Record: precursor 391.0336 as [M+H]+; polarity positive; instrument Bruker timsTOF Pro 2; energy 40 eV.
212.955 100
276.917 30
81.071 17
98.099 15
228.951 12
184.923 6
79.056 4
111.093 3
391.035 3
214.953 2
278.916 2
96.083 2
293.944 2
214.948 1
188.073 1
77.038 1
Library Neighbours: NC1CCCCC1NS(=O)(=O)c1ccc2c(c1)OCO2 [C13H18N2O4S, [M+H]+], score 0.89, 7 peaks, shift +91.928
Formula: C14H19BrN2O4S
Precursor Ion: C14H20BrN2O4S+
Fragments: 276.917 C8H6BrO4S+, 212.955 C8H6BrO2+, 81.071 C6H9+
Smiles: NCC1CCCC1NS(=O)(=O)c1cc2c(cc1Br)OCCO2
